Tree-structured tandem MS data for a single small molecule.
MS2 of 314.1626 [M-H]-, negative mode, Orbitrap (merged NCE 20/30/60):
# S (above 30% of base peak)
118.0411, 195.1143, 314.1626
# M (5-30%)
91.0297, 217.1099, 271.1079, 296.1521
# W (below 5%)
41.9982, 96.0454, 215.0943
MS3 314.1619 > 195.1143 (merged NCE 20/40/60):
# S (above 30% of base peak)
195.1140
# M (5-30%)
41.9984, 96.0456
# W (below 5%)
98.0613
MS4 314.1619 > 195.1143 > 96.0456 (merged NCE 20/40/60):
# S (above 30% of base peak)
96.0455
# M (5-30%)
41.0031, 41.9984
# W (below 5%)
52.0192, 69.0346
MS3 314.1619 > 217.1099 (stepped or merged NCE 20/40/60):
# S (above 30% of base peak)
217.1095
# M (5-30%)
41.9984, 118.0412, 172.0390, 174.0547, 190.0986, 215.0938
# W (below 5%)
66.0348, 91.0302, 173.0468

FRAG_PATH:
C16H20N5O2- -(C6H5N3)-> C10H15N2O2- -(C5H9NO)-> C5H6NO-
C16H20N5O2- -(C5H7NO)-> C11H13N4O-
{"formula": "C16H21N5O2", "smiles": "CC(C)C(NC(=O)C1CCCC(=O)N1)c1nnc2ccccn12"}
